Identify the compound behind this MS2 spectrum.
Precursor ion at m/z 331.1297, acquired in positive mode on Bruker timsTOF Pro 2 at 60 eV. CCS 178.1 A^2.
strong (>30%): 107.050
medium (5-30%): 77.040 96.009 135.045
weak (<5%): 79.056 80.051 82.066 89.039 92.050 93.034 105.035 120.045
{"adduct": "[M+H]+", "formula": "C17H18N2O5", "smiles": "CN(Cc1ccc(C(=O)O)cc1)C(=O)c1ncoc1C1CCCO1"}
